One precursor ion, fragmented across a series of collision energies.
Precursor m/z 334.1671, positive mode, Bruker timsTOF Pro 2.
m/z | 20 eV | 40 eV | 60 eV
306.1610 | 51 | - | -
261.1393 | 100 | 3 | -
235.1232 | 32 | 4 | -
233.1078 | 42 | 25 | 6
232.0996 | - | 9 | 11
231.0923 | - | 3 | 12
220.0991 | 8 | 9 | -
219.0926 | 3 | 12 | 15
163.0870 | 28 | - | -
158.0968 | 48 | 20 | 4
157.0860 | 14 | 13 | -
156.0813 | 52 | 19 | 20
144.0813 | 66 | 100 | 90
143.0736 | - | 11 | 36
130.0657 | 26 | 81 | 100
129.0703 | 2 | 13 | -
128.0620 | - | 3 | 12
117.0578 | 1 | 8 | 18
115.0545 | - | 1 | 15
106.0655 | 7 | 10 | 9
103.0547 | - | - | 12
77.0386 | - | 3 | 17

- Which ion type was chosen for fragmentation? [M+H]+
- Fragment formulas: 158.0968 C11H12N+; 156.0813 C11H10N+; 144.0813 C10H10N+; 143.0736 C10H9N+; 130.0657 C9H8N+; 129.0703 C10H9+; 128.0620 C10H8+; 117.0578 C8H7N+
- Formula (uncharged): C19H19N5O
- SMILES: O=C(Cn1nnc2ccccc21)NCCCc1c[nH]c2ccccc12
